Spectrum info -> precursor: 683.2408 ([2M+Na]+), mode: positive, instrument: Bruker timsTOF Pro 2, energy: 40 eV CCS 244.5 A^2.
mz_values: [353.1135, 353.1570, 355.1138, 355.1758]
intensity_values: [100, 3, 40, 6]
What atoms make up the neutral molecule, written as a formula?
C17H19ClN4O
Fragmentation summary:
353.1135 C17H19ClN4NaO+
rdbe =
10
